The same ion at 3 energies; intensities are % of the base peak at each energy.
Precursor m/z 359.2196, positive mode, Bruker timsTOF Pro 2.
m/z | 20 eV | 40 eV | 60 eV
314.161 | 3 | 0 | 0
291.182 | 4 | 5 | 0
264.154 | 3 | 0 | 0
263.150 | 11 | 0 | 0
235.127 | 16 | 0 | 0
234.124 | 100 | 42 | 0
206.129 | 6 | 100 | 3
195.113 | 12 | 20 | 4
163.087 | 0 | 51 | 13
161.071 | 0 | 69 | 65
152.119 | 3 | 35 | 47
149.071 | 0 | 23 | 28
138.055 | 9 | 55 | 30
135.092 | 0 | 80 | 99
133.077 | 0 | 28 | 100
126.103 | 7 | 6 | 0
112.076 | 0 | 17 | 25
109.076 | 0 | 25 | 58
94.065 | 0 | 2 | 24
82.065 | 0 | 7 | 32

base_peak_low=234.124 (C12H16N3O2+); base_peak_high=133.077 (C8H9N2+)
Ion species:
[M+H]+
Fragmentation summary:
263.150 C13H19N4O2+; 234.124 C12H16N3O2+; 206.129 C11H16N3O+; 195.113 C10H15N2O2+; 163.087 C9H11N2O+; 161.071 C9H9N2O+; 152.119 C8H14N3+; 149.071 C8H9N2O+
Formula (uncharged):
C18H26N6O2
Proposed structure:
CCN1C(=O)CC(C(=O)N(C)CCn2cccn2)C1c1cnn(C)c1C
